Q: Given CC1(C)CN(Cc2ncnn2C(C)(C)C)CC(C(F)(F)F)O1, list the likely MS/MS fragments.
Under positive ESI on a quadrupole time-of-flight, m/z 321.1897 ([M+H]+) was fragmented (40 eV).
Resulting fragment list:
M/Z,INTENSITY
196.095,100
84.082,21
183.087,19
265.128,19
136.088,9
182.079,9
193.070,6
82.041,3
209.065,3
140.032,3
112.037,3
